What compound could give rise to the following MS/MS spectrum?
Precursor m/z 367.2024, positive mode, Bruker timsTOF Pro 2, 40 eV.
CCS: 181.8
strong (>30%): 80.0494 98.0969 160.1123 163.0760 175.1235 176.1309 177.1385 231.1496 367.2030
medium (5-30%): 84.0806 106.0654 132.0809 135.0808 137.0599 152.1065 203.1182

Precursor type [M+H]+; M(neutral) = 367.2024 - 1.0073 = 366.1951 Da.
Against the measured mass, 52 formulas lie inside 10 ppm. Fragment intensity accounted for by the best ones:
C15H26N8OS +0.3 ppm, 100%
C19H27FN2O4 -1.0 ppm, 100%
C22H26N2O3 +2.1 ppm, 100%
C17H27ClN6O +4.5 ppm, 100%
C16H27N6O2P +5.0 ppm, 100%
Fragment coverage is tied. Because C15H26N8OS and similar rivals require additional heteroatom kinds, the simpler C22H26N2O3 is chosen (+2.1 ppm; RDBE 11).
Fragment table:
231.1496 C14H19N2O+, loss of C8H8O2
203.1182 C12H15N2O+, loss of C10H12O2
177.1385 C11H17N2+, loss of C11H10O3
176.1309 C11H16N2+, loss of C11H11O3
175.1235 C11H15N2+, loss of C11H12O3
163.0760 C10H11O2+, loss of C12H16N2O
160.1123 C11H14N+, loss of C11H13NO3
98.0969 C6H12N+, loss of C16H15NO3
80.0494 C5H6N+, loss of C17H21NO3
This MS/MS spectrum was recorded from COc1ccc2c(c1)CC(C(=O)N1CCCCCC1c1ccncc1)CO2, which has the formula C22H26N2O3.
